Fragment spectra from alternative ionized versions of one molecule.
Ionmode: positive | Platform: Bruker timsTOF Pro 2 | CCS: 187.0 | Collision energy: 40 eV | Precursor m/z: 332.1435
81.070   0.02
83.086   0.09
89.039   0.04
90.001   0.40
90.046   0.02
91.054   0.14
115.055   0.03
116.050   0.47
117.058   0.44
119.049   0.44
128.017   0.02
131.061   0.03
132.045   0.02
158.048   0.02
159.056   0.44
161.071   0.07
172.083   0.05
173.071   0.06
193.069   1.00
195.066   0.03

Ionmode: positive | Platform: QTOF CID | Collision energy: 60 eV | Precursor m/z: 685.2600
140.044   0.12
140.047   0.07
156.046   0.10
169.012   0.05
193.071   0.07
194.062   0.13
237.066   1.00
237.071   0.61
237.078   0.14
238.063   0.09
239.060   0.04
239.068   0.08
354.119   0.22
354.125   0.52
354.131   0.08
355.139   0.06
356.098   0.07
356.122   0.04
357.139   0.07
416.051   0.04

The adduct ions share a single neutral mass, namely 331.1362 from 332.1435 as [M+H]+; 331.1354 from 685.2600 as [2M+Na]+.
Formula: C17H21N3O2S
Fragments: from the [M+H]+ precursor, 161.071 C9H9N2O+, 159.056 C9H7N2O+, 91.054 C7H7+, 90.001 C2H4NOS+, 83.086 C6H11+
Name: N-cyclohexyl-2-{[5-(2-methylphenyl)-1,3,4-oxadiazol-2-yl]sulfanyl}acetamide
Smiles: Cc1ccccc1-c1nnc(SCC(=O)NC2CCCCC2)o1
